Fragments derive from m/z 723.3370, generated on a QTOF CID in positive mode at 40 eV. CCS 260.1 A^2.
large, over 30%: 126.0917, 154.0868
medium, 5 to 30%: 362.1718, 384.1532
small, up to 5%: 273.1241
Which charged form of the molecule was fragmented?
[2M+H]+
Provide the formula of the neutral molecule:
C18H23N3O5
Fragmentation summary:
362.1718 C18H24N3O5+; 154.0868 C8H12NO2+; 126.0917 C7H12NO+
Which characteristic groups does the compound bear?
ester; amide; lactam; methoxy; benzene ring
Proposed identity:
methyl 2-({3-[2-(2-oxopyrrolidin-1-yl)butanamido]phenyl}formamido)acetate
Connectivity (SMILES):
CCC(C(=O)Nc1cccc(C(=O)NCC(=O)OC)c1)N1CCCC1=O
